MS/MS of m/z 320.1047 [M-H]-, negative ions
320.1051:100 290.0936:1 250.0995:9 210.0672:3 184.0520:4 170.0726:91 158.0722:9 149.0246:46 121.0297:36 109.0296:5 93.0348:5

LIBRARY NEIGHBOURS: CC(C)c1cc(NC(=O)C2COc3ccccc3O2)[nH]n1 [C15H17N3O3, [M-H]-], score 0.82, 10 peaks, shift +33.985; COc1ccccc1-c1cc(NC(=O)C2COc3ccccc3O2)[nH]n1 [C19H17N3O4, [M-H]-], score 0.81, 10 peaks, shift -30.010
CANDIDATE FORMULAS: C18H15N3O3 (+2.0 ppm), C8H21F2N5O2S2 (+4.7 ppm), C9H18F3N3O6 (-8.7 ppm); 51 CHNOPSFCl formulas within 10 ppm
FORMULA: C18H15N3O3
FRAGMENTS: 170.0726 C10H8N3-; 158.0722 C9H8N3-; 149.0246 C8H5O3-; 121.0297 C7H5O2-; 109.0296 C6H5O2-
RDBE: 13
SMILES: O=C(Nc1cc(-c2ccccc2)n[nH]1)C1COc2ccccc2O1
NAME: N-(3-phenyl-1H-pyrazol-5-yl)-2,3-dihydro-1,4-benzodioxine-2-carboxamide
INSTRUMENT: Bruker timsTOF Pro 2
COLLISION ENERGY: 20 eV
CCS: 181.1
